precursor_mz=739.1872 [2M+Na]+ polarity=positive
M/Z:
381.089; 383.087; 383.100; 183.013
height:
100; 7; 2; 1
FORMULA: C18H18N2O4S
INSTRUMENT: Bruker timsTOF Pro 2
COLLISION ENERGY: 60 eV
CCS: 251.5
